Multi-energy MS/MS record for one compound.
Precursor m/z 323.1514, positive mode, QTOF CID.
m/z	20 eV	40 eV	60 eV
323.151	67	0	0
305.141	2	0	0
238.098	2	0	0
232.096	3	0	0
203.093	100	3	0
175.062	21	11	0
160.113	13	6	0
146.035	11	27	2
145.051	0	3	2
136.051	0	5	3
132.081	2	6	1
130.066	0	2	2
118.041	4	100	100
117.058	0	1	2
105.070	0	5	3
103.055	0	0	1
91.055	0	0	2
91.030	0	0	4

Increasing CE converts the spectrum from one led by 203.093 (C10H11N4O+) to one led by 118.041 (C6H4N3+).
adduct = [M+H]+
formula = C18H18N4O2
smiles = O=C(c1ccc2nc[nH]c2n1)N1CCCOC(c2ccccc2)C1
name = 4-{3H-imidazo[4,5-b]pyridine-5-carbonyl}-2-phenyl-1,4-oxazepane
